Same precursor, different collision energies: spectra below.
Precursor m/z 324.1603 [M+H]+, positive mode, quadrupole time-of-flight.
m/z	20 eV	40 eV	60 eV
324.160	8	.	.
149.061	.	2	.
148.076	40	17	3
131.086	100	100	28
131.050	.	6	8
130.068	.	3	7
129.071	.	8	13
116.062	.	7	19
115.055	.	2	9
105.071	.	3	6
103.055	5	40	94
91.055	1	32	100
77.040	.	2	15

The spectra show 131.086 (C10H11+) as the strongest signal at low energy, with 91.055 (C7H7+) taking its place at high energy.
Fragments	148.076 C9H10NO+, 131.086 C10H11+, 129.071 C10H9+, 116.062 C9H8+, 103.055 C8H7+, 91.055 C7H7+, 77.040 C6H5+
Formula	C20H21NO3
Smiles	O=C(O)c1ccccc1CCNC(=O)C1(c2ccccc2)CCC1
